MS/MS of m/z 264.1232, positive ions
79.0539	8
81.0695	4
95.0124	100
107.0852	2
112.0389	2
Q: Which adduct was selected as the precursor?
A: [M+H]+
Q: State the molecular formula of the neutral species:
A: C14H17NO4
Q: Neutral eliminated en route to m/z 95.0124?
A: C9H15NO2
Q: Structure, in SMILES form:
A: O=C(O)C1CC2CCCCC2N1C(=O)c1ccco1
Q: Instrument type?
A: Orbitrap ID-X
Q: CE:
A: NCE 60
